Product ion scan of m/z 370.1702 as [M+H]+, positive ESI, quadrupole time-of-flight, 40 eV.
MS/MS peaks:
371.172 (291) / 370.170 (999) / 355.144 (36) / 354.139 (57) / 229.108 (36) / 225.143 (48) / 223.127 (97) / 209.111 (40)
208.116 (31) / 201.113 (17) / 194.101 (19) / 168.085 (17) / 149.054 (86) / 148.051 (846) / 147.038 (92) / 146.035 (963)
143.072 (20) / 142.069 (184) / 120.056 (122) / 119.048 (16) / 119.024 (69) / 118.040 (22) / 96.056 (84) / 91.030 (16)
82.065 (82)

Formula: C19H23N5OS
Smiles: CC(C)(C)c1csc(C2CCN(C(=O)c3ccc4nncn4c3)CC2)n1
